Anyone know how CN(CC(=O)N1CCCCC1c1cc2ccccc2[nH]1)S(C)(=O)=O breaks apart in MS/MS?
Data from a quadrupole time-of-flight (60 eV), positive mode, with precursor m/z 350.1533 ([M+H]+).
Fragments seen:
high (30-100%) | 122.0279 84.0819 130.0667 168.0814 143.0737 169.0891 184.1129 156.0811
mid (5-30%) | 129.0700 167.0733 182.0971 154.0648 155.0735 128.0632 142.0660 78.9864
Ion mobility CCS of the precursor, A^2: 176.1
